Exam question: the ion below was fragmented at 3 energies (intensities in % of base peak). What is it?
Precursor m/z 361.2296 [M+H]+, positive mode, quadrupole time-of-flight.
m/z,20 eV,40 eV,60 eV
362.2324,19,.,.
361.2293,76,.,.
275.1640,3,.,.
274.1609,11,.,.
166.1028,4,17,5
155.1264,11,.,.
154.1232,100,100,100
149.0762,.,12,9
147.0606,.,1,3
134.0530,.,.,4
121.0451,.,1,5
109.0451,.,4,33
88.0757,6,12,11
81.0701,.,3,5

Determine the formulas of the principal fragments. 274.1609 C17H21FNO+, 166.1028 C10H13FN+, 154.1232 C9H16NO+, 149.0762 C10H10F+, 109.0451 C7H6F+, 88.0757 C4H10NO+. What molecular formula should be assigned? C21H29FN2O2. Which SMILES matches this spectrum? O=C(CC1(N2CCOCC2)CCCC1)NCC1(c2cccc(F)c2)CC1. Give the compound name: N-{[1-(3-fluorophenyl)cyclopropyl]methyl}-2-[1-(morpholin-4-yl)cyclopentyl]acetamide.
